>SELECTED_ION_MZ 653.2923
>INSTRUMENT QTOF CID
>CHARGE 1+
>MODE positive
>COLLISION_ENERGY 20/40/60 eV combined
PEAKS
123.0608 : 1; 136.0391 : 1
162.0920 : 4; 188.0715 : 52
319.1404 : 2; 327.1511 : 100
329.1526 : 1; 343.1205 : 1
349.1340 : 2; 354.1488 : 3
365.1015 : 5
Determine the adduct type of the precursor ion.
[2M+H]+
MONOISOTOPIC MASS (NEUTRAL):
326.1431
Give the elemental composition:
C19H19FN2O2
Best-matching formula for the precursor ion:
C38H39F2N4O4+
Elucidated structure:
Fc1cccc(CCNC(=O)c2ccc(N3CCCC3=O)cc2)c1
Identified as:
N-[2-(3-fluorophenyl)ethyl]-4-(2-oxopyrrolidin-1-yl)benzamide
